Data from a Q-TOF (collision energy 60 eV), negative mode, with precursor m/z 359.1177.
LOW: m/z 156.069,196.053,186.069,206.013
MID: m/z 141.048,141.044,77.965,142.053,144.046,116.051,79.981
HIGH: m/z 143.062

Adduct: [M-H]-
Fragments: 143.062 C9H7N2-; 79.981 H2NO2S-; 77.965 NO2S-
Formula: C17H20N4O3S
Groups: amide; tertiary amine; sulfonamide; benzene ring; pyridine; piperazine
Smiles: NS(=O)(=O)c1cccc2c(C(=O)N3CCN(C4CC4)CC3)nccc12
